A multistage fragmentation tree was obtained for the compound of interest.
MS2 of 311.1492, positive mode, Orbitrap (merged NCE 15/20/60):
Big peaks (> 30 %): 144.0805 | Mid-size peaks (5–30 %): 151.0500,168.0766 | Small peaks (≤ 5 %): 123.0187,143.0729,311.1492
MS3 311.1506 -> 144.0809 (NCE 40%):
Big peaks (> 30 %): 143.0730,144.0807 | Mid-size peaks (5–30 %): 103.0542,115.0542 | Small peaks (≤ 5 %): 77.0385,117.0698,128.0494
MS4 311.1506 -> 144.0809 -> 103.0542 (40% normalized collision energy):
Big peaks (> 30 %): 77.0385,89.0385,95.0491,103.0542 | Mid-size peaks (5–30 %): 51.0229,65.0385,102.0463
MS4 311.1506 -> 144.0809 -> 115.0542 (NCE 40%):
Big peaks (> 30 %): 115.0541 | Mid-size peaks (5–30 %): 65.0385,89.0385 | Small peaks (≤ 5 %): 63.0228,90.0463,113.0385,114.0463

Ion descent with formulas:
C17H19N4O2+ -(C7H9N3O2)-> C10H10N+ -(C2H3N)-> C8H7+
C17H19N4O2+ -(C7H9N3O2)-> C10H10N+ -(CH3N)-> C9H7+
- Adduct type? [M+H]+
- Which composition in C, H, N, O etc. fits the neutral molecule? C17H18N4O2
- Connectivity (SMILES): Cc1cc2cc(CNC(=O)c3cnn4c3OCCC4)ccc2[nH]1
